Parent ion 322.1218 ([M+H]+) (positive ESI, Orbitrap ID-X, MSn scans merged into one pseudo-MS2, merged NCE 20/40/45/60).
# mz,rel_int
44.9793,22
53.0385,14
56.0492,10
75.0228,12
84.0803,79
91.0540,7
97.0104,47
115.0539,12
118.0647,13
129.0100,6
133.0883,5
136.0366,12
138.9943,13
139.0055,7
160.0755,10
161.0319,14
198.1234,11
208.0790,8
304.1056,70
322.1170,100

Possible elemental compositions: C15H19N3O3S (-0.6 ppm), C9H18F3N3O6 (-0.8 ppm), C12H17F2N3O5 (+2.8 ppm), C16H20NO4P (+4.8 ppm); 28 CHNOPSFCl formulas within 5 ppm. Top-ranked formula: C15H19N3O3S. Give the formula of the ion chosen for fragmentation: C15H20N3O3S+. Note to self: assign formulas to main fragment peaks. 208.0790 C11H14NOS+; 198.1234 C9H16N3O2+; 97.0104 C5H5S+; 84.0803 C5H10N+; 56.0492 C3H6N+; 53.0385 C4H5+. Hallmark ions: 84.0803 = tetrahydropyridinium (piperidine type). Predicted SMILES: Cc1noc(COC2CCCN(C(=O)Cc3ccsc3)C2)n1. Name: 1-{3-[(3-methyl-1,2,4-oxadiazol-5-yl)methoxy]piperidino}-2-(3-thienyl)-1-ethanone.
